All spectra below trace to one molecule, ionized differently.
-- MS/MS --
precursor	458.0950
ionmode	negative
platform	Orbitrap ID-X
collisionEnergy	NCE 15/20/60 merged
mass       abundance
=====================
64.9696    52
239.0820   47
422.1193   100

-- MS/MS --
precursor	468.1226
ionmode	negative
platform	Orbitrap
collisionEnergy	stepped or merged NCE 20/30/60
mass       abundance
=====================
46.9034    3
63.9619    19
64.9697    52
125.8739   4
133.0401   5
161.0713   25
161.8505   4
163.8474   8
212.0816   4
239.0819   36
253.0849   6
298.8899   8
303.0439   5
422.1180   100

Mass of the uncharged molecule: 423.1256 from 458.0950 as [M+Cl]-, 423.1244 from 468.1226 as [M+HCOO]-.
FORMULA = C22H21N3O4S
FRAGMENTS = from the [M+HCOO]- precursor, 422.1180 C22H20N3O4S-, 239.0819 C14H11N2O2-, 133.0401 C7H5N2O-, 64.9697 HO2S-, 63.9619 O2S-
SMILES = CCN1C(=O)c2cc(S(=O)(=O)NCc3cccc(C)c3)ccc2Oc2cccnc21
